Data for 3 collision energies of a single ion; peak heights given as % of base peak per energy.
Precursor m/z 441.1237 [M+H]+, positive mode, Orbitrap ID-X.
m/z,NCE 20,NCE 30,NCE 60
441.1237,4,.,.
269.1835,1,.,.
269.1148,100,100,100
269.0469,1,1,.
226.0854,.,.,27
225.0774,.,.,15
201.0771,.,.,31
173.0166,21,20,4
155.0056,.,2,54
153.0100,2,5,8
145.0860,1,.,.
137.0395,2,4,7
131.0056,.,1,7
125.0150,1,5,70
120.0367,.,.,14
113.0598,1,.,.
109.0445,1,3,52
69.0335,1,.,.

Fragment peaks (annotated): 269.1148 C13H13N6O+; 201.0771 C10H9N4O+; 173.0166 C8H7ClFO+; 155.0056 C8H5ClF+; 125.0150 C7H6Cl+; 120.0367 C8H5F+; 109.0445 C7H6F+
Provide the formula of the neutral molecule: C21H18ClFN6O2
So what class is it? Diazines / Pyrimidines and pyrimidine derivatives
Structure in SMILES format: Cn1nccc1Nc1nccc(-c2ccn(C(CO)c3ccc(Cl)c(F)c3)c(=O)c2)n1
What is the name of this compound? Ravoxertinib
